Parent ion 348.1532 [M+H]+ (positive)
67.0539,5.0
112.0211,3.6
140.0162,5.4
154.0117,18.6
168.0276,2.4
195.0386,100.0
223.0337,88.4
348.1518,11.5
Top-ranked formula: C18H22FN3OS. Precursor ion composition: C18H23FN3OS+. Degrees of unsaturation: 9. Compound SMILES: n1c(N(C)CC(=O)NCCC2=CCCCC2)sc2cccc(F)c12. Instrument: Orbitrap ID-X. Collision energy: merged NCE 20/30/60.
